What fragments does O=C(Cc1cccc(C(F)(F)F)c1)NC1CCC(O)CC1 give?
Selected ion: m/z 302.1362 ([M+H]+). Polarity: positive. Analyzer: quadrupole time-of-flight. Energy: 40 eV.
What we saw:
| m/z | height (%) | annotation |
| :-: | :-: | :-: |
| 79.055 | 14 | C6H7+ |
| 81.070 | 34 | C6H9+ |
| 98.097 | 3 | C6H12N+ |
| 136.056 | 8 |  |
| 156.063 | 4 |  |
| 159.042 | 50 | C8H6F3+ |
| 166.047 | 2 | C9H6F2N+ |
| 167.031 | 36 |  |
| 184.058 | 100 |  |
| 204.064 | 15 | C9H9F3NO+ |
CCS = 169.6
